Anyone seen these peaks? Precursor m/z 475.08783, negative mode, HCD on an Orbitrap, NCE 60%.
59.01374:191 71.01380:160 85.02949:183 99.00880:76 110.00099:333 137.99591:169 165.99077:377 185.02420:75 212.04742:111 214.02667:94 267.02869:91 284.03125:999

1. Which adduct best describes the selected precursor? [M-H]-
2. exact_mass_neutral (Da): 476.0955
3. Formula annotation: C22H20O12
4. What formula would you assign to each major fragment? 284.03125 C15H8O6-, 267.02869 C15H7O5-, 214.02667 C12H6O4-, 137.99591 C6H2O4-, 110.00099 C5H2O3-, 85.02949 C4H5O2-, 71.01380 C3H3O2-, 59.01374 C2H3O2-
5. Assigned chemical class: Flavonoid glycosides
6. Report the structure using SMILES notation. c1(-c2ccccc2O)cc(=O)c2c(O)c(OC)c(OC3OC(C(=O)O)C(O)C(O)C3O)cc2o1
